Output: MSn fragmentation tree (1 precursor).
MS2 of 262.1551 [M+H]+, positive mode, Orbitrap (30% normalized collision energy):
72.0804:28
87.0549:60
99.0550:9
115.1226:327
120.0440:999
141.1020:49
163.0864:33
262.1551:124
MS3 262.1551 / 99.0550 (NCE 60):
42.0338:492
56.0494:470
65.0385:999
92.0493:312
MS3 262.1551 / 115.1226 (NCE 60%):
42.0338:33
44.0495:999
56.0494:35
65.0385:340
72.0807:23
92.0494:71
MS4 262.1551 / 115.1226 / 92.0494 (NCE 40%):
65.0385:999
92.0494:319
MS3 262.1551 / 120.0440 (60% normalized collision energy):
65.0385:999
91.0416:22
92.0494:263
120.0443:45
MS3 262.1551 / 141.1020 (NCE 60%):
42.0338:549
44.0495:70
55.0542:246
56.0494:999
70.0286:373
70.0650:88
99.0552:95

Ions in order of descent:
C14H20N3O2+, minus C10H13NO gives C4H7N2O+
C14H20N3O2+, minus C8H5NO2 gives C6H15N2+, minus H9N gives C6H6N+
C14H20N3O2+, minus C7H14N2O gives C7H6NO+
C14H20N3O2+, minus C7H7NO gives C7H13N2O+
Which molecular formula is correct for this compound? C14H19N3O2. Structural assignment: CCCC1C(=O)NCCN1C(=O)Cc1ccncc1.
